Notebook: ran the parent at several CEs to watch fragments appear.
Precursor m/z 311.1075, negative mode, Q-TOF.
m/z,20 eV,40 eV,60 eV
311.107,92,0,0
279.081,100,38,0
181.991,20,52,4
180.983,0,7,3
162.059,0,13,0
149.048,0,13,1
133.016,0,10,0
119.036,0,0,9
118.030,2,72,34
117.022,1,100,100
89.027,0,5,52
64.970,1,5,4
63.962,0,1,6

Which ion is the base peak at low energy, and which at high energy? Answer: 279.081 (C13H15N2O3S-) and 117.022 (C7H3NO-), respectively.
Q: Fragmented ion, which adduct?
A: [M-H]-
Q: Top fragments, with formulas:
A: 279.081 C13H15N2O3S-; 181.991 C7H4NO3S-; 162.059 C6H12NO2S-; 149.048 C8H7NO2-; 118.030 C7H4NO-; 117.022 C7H3NO-
Q: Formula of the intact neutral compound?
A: C14H20N2O4S
Q: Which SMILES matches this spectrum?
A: N(C(=O)OC)c1ccc(S(=O)(=O)N2CCC(C)CC2)cc1
